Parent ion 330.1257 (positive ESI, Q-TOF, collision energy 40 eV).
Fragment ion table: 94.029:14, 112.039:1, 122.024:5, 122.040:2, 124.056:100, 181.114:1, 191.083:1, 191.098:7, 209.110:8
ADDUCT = [M+H]+
FORMULA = C17H16FN3O3
GROUPS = amide, lactam, phenol, benzene ring, pyridine, aryl fluoride
NAME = N-[1-(2-fluorophenyl)-2-oxopyrrolidin-3-yl]-3-hydroxy-N-methylpyridine-2-carboxamide
SMILES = c1cnc(C(=O)N(C)C2CCN(c3ccccc3F)C2=O)c(O)c1
